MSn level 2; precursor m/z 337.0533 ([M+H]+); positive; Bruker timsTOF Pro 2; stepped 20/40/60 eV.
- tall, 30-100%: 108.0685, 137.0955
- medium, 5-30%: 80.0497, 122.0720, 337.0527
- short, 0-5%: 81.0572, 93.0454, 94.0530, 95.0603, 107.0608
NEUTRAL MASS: 336.0448
PRECURSOR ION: C14H14ClN4O2S+
FRAGMENTS: 122.0720 C6H8N3+; 108.0685 C6H8N2+; 107.0608 C6H7N2+; 80.0497 C5H6N+
FORMULA: C14H13ClN4O2S
RDBE: 10
GROUPS: aniline nitrogen, nitrile, sulfonamide, benzene ring, pyridine, aryl chloride
SMILES: CN(C)c1ncccc1NS(=O)(=O)c1ccc(C#N)cc1Cl
